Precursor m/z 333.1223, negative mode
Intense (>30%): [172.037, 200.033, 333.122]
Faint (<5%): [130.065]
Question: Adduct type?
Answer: [M-H]-
Question: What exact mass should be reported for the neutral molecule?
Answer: 334.1293
Question: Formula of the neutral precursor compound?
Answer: C18H17F3N2O
Question: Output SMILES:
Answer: O=C(NCc1cccc(C(F)(F)F)c1)N1CCc2ccccc2C1
Question: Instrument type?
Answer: Bruker timsTOF Pro 2
Question: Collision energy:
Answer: 20 eV
Question: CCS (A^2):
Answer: 180.0
